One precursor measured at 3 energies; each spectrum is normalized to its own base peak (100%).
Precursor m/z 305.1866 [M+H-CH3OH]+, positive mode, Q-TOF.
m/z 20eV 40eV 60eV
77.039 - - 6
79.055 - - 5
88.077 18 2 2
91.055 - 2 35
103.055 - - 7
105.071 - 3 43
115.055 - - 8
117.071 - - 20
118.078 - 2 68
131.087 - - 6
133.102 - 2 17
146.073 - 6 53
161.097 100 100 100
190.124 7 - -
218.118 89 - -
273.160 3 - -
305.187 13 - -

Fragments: 218.118 C13H16NO2+; 161.097 C11H13O+; 146.073 C10H10O+; 133.102 C10H13+; 118.078 C9H10+; 117.071 C9H9+; 88.077 C4H10NO+
Formula: C18H28N2O4
Smiles: COC(OC)C(C)NC(=O)CNC(=O)c1ccc(C(C)(C)C)cc1
